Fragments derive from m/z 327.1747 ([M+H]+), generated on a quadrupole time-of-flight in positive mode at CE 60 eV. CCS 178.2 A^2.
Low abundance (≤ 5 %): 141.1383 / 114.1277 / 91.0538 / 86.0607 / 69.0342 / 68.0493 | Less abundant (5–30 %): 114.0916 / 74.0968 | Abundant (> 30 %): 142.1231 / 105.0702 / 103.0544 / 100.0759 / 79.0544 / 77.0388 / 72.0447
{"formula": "C16H26N2O3S", "smiles": "CCN(CC)C(=O)CCCNS(=O)(=O)c1ccc(C)cc1C"}
